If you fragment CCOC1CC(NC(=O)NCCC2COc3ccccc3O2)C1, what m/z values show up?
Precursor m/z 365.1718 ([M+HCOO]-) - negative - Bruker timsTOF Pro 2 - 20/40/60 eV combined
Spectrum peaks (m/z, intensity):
strong (>30%): 108.022 [C6H4O2-] 109.030 [C6H5O2-] 178.088 [C10H12NO2-] 319.159 319.168 [C17H23N2O4-] 365.171
weak (<5%): 161.061 [C10H9O2-] 171.105
CCS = 196.2
